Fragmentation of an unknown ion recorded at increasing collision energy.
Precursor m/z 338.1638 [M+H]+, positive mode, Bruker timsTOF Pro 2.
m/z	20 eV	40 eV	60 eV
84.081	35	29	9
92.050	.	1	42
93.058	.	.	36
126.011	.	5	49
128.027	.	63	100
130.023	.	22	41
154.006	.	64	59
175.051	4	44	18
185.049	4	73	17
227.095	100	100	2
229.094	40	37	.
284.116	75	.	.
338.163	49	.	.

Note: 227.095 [C11H16ClN2O+] is the top peak at low CE, replaced by 128.027 [C6H7ClN+] once the energy is high.
State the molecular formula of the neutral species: C17H24ClN3O2
Give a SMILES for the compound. CC(C)N(C)C(=O)c1ccc(Cl)c(NC(=O)CNCC2CC2)c1
